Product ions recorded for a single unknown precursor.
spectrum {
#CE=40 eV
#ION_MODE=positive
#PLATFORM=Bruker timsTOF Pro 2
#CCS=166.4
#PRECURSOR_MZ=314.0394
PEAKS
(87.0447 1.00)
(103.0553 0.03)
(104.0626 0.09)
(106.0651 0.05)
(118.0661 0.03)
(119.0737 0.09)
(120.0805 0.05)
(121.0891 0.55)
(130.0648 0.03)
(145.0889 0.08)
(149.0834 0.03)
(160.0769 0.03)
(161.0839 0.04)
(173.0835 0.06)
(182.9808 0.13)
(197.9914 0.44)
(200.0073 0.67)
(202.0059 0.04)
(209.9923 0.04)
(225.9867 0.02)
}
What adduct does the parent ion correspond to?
[M+H]+
m/z 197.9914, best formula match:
C8H9BrN+
What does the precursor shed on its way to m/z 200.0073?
C5H6O3
What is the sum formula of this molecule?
C13H16BrNO3
Proposed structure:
C1COC(C(=O)Nc2cc(C)c(Br)c(C)c2)CO1
